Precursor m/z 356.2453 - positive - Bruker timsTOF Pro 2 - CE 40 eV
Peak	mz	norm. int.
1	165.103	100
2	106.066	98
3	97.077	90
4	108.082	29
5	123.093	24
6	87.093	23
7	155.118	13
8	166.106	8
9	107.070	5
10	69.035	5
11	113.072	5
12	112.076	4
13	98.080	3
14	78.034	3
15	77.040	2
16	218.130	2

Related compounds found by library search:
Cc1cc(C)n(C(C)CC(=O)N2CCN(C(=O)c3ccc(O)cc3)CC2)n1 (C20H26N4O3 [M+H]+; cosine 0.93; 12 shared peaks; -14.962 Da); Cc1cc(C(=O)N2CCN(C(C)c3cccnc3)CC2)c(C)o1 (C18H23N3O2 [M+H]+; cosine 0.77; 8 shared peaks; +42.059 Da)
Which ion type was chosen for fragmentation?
[M+H]+
Formulas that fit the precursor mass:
C20H29N5O (+2.3 ppm), C16H34FNO6 (+2.8 ppm), C15H35FN3O3P (-5.6 ppm), C16H35ClFN3O2 (-6.1 ppm), C17H35F2NO2S (+6.7 ppm); 18 CHNOPSFCl formulas within 10 ppm
Provide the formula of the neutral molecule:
C20H29N5O
Which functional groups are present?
amide; tertiary amine; pyridine; piperazine; pyrazole
Best-matching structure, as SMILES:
Cc1cc(C)n(C(C)CC(=O)N2CCN(C(C)c3cccnc3)CC2)n1
